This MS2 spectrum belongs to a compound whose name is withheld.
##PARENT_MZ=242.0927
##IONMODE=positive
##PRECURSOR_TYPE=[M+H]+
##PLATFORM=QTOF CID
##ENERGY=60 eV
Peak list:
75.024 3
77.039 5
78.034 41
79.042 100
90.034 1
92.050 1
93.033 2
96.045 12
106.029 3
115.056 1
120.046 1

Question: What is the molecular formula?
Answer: C13H11N3O2
Question: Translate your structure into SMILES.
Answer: NC(=O)c1ccc(NC(=O)c2ccncc2)cc1
